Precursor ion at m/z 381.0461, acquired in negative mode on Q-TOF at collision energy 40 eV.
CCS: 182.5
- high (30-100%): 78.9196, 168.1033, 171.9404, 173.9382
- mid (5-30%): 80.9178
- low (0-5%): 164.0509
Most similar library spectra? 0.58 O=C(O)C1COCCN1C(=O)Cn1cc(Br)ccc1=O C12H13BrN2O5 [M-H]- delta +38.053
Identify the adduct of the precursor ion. [M-H]-
Exact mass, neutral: 382.0528
Neutral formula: C16H19BrN2O4
Formula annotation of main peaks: 171.9404 C5H3BrNO-, 168.1033 C9H14NO2-, 78.9196 Br-
Connectivity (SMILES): O=C(O)C1CC2CCCCC2N1C(=O)Cn1cc(Br)ccc1=O
